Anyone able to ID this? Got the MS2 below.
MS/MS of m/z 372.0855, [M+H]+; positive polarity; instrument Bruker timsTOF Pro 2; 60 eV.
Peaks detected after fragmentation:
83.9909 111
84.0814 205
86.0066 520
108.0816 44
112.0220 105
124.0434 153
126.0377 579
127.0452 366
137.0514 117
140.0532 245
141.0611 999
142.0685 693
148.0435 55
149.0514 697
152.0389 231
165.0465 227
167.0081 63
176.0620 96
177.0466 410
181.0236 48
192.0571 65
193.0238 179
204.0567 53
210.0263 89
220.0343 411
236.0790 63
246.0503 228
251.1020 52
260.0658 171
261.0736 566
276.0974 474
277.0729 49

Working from [M+H]+: M = 372.0855 - 1.0073 = 371.0782 Da.
formula_candidates=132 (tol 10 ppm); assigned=C15H18FN3O3S2; error=+2.3 ppm; rdbe=8
Can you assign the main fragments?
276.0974 C14H15FN3S+, loss of CH4O3S
220.0343 C10H7FN3S+, loss of C5H12O3S
142.0685 C7H12NS+, loss of C8H7FN2O3S
141.0611 C7H11NS+, loss of C8H8FN2O3S
140.0532 C7H10NS+, loss of C8H9FN2O3S
127.0452 C6H9NS+, loss of C9H10FN2O3S
126.0377 C6H8NS+, loss of C9H11FN2O3S
Which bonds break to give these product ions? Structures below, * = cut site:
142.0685 *c1cnc(C(C)(C)C)s1
141.0611 *c1cnc(C(C)(C)C)s1
140.0532 *c1cnc(C(C)(C)C)s1
Result: 2-tert-butyl-N-(4-fluoro-2-methanesulfonamidophenyl)-1,3-thiazole-5-carboxamide | C15H18FN3O3S2 | c1cc(NC(=O)c2cnc(C(C)(C)C)s2)c(NS(C)(=O)=O)cc1F
